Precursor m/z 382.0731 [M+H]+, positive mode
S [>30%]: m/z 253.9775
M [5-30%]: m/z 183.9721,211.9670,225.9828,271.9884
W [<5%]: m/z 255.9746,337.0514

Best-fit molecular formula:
C17H17Cl2N3O3
Product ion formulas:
253.9775 C11H6Cl2NO2+; 225.9828 C10H6Cl2NO+; 211.9670 C9H4Cl2NO+; 183.9721 C8H4Cl2N+
Proposed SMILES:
Cc1oc(-c2ccc(Cl)c(Cl)c2)nc1C(=O)N1CCC(C)(C(N)=O)C1
Instrument:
Bruker timsTOF Pro 2
Energy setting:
40 eV
CCS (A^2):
188.2
